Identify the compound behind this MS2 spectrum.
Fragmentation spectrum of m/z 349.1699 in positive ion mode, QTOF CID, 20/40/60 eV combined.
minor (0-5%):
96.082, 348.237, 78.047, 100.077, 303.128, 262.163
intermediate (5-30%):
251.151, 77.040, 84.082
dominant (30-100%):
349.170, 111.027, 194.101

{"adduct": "[M+H]+", "neutral_mass": "348.1620", "precursor_ion": "C17H25N4O2S+", "diagnostic_ions": "84.082 = tetrahydropyridinium (piperidine type)", "formula": "C17H24N4O2S", "groups": "ester; tertiary amine; piperidine; thiophene; pyrazole", "smiles": "CCOC(=O)c1c[nH]n(C2CCN(CCc3cccs3)CC2)c1=N"}
